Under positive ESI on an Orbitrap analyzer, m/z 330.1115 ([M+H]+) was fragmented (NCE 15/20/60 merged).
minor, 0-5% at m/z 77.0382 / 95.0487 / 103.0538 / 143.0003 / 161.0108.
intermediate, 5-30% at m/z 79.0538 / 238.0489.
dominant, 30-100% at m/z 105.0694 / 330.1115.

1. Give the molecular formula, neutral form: C16H16ClN5O
2. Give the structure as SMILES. Cc1ccccc1Cn1cc(NC(=O)c2nn(C)cc2Cl)cn1
